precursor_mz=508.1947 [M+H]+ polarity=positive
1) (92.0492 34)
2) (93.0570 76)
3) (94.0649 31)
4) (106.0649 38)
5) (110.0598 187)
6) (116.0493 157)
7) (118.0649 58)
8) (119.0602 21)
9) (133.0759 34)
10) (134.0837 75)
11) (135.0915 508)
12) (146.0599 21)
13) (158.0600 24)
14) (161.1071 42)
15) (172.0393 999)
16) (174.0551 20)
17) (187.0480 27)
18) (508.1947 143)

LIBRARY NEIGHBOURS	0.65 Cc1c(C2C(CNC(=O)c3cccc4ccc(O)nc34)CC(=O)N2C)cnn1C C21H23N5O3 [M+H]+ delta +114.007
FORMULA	C27H24F3N5O2
FRAGMENTS	172.0393 C10H6NO2+, 161.1071 C10H13N2+, 135.0915 C8H11N2+, 118.0649 C8H8N+, 116.0493 C8H6N+
CLASS	Anilides
SMILES	O=C(Nc1cc(C(F)(F)F)ccc1N1CCN(Cc2ccccn2)CC1)c1ccc(-c2ccncc2)o1
NAME	SPHINX31
INSTRUMENT	Orbitrap ID-X
COLLISION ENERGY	NCE 20/45/60 merged
